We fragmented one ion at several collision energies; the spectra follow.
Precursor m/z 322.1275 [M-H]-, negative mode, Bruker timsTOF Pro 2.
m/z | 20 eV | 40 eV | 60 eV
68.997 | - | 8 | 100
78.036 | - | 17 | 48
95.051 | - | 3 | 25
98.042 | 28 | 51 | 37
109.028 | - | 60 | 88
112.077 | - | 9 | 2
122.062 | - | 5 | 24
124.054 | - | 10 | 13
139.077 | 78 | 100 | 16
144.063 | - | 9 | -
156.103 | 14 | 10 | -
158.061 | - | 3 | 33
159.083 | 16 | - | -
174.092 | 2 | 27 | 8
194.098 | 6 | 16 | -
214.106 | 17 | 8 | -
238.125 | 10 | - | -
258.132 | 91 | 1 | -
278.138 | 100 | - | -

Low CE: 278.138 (C13H19F3NO2-) most intense. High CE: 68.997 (CF3-) most intense.
1. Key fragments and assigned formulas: 278.138 C13H19F3NO2-; 258.132 C13H18F2NO2-; 238.125 C13H17FNO2-; 174.092 C11H12NO-; 156.103 C8H14NO2-; 139.077 C8H11O2-; 109.028 C4H4F3-; 68.997 CF3-
2. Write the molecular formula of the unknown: C14H20F3NO4
3. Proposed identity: 3-(trifluoromethyl)-1-(2,4,5-trimethyloxolane-3-carbonyl)pyrrolidine-3-carboxylic acid
4. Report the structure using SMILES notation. FC(F)(F)C1(C(=O)O)CCN(C(=O)C2C(C)OC(C)C2C)C1
